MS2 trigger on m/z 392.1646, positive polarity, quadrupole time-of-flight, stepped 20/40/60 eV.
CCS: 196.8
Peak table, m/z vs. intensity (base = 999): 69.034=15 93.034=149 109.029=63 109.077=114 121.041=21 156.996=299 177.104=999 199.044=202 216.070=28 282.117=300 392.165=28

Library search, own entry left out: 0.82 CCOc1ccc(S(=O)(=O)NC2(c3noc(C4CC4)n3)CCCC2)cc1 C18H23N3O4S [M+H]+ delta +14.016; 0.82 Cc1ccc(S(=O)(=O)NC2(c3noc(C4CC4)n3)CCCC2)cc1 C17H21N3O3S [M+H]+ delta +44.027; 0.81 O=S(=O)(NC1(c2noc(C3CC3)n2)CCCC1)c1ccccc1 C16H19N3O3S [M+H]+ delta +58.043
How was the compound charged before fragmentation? [M+H]+
Formula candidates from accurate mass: C19H25N3O4S (+1.9 ppm), C13H26N7O3PS (+4.5 ppm), C17H28ClFN3O2P (-4.7 ppm), C19H22FN3O5 (+7.6 ppm), C14H30ClNO9 (-9.2 ppm); 105 CHNOPSFCl formulas within 10 ppm
Give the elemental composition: C19H25N3O4S
Fragment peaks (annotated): 282.117 C14H20NO3S+, 199.044 C9H11O3S+, 177.104 C10H13N2O+, 156.996 C6H5O3S+, 109.077 C6H9N2+, 93.034 C6H5O+
Top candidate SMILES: C1CCC(NS(=O)(=O)c2ccc(OC(C)C)cc2)(c2noc(C3CC3)n2)C1
